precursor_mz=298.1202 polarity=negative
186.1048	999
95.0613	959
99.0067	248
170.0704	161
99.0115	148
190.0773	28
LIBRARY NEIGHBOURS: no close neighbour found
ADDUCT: [M-H]-
FORMULA: C16H17N3O3
FRAGMENTS: 186.1048 C11H12N3-; 170.0704 C10H8N3-; 99.0115 C7HN-; 95.0613 C5H7N2-
SMILES: Cc1cc(C)n(-c2cccc(N3CC(C(=O)O)CC3=O)c2)n1
INSTRUMENT: Bruker timsTOF Pro 2
COLLISION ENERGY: 60 eV
CCS: 182.0
